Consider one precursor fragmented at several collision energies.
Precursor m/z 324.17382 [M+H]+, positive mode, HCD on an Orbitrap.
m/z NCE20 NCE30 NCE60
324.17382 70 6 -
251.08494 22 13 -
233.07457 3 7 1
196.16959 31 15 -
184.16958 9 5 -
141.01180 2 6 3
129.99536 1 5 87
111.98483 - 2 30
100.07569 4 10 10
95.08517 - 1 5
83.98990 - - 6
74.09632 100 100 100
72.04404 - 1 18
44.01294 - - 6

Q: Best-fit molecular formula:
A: C16H25N3O2S
Q: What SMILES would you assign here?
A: CCN(CC)C(=O)CCC1CCN(C(=O)c2ccsn2)CC1
